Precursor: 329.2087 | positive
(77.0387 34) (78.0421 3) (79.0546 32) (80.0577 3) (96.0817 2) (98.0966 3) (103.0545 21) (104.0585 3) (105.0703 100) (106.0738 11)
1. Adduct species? [M+H]+
2. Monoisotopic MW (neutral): 328.2012
3. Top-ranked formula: C17H24N6O
4. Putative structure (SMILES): Cc1ccc(CN2CCC(CNC(=O)Cn3cnnn3)CC2)cc1
5. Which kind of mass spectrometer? Bruker timsTOF Pro 2
6. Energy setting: 60 eV
7. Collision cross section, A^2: 174.6
